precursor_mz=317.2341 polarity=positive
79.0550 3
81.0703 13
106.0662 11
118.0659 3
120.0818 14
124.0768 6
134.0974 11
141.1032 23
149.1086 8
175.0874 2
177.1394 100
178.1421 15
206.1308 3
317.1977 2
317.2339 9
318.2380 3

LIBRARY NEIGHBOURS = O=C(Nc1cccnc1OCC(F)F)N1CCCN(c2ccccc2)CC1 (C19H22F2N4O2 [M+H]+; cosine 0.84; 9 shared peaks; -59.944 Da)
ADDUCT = [M+H]+
FORMULA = C18H28N4O
FRAGMENTS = 177.1394 C11H17N2+; 149.1086 C9H13N2+; 141.1032 C7H13N2O+; 134.0974 C9H12N+; 124.0768 C7H10NO+; 120.0818 C8H10N+; 106.0662 C7H8N+; 81.0703 C6H9+
GROUPS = primary amine; aniline nitrogen; urea; benzene ring
SMILES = NCC1CCC(NC(=O)N2CCCN(c3ccccc3)CC2)C1
INSTRUMENT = Bruker timsTOF Pro 2
COLLISION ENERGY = 20/40/60 eV combined
CCS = 169.5
